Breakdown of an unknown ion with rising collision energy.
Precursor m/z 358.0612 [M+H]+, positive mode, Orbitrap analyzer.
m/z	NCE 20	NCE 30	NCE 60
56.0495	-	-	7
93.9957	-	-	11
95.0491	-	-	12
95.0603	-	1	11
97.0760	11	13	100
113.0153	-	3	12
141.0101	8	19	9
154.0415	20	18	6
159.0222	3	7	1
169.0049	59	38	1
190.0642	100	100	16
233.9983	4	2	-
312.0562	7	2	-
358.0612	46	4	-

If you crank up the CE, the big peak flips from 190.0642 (C6H12N3O2S+) to 97.0760 (C5H9N2+).
Propose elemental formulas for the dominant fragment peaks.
190.0642 C6H12N3O2S+, 169.0049 C8H6ClO2+, 154.0415 C8H9ClN+, 141.0101 C7H6ClO+, 113.0153 C6H6Cl+, 97.0760 C5H9N2+, 95.0603 C5H7N2+, 93.9957 CH4NO2S+
Molecular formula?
C14H16ClN3O4S
Connectivity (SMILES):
Cc1cnn(C)c1S(=O)(=O)N(C)C(C(=O)O)c1ccccc1Cl
